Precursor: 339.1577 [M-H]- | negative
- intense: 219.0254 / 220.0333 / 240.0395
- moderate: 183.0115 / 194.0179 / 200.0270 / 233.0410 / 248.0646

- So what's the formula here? C19H23F3O2
- Give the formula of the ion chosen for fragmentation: C19H22F3O2-
- Structure, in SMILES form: CCCCCCCCC=C1C=C(C(F)(F)F)c2cc(O)c(O)cc21
- Name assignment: (E/Z)-E64FC26
- Instrument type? Orbitrap ID-X
- Energy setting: NCE 60%
